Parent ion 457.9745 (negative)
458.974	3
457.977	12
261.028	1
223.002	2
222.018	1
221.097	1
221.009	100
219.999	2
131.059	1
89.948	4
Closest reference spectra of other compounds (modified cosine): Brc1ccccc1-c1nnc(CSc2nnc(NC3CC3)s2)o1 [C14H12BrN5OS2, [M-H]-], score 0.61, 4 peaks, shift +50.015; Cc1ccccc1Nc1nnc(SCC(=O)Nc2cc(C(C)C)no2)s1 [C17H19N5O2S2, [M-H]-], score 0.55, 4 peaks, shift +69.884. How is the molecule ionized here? [M-H]-. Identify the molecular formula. C18H14BrN5OS2. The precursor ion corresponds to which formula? C18H13BrN5OS2-. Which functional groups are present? thioether, benzene ring, aryl bromide. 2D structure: Brc1ccc(-c2nnc(CSc3nnc(NCc4ccccc4)s3)o2)cc1. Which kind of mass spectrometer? Bruker timsTOF Pro 2. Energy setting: 20 eV. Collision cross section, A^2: 192.7.
